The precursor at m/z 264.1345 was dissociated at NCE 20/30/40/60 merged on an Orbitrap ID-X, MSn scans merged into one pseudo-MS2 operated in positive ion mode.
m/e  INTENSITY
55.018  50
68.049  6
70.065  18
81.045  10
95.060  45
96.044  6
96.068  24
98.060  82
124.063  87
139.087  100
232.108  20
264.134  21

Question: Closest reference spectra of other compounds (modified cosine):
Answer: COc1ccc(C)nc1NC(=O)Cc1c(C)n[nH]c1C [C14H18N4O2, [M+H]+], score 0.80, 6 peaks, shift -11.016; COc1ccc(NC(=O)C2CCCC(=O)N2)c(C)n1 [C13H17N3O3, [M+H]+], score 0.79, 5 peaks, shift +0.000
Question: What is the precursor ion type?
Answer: [M+H]+
Question: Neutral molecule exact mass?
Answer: 263.1270
Question: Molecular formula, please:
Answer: C13H17N3O3
Question: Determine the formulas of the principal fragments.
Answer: 139.087 C7H11N2O+; 124.063 C6H8N2O+; 98.060 C5H8NO+
Question: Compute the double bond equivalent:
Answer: 7
Question: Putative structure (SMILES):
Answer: COc1ncc(C)cc1NC(=O)C1CCCC(=O)N1
